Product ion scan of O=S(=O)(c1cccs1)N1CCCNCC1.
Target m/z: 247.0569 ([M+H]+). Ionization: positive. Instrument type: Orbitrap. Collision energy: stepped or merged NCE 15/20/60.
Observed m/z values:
247.0566:100 163.0533:17 99.0914:26 70.0648:13 68.0492:10 58.0649:8 44.0494:9
